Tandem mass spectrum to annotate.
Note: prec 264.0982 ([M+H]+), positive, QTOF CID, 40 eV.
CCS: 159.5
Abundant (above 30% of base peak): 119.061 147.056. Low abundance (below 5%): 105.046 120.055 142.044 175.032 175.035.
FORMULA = C12H13N3O4
SMILES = CC(NC(=O)Cn1c(=O)[nH]c2ccccc21)C(=O)O
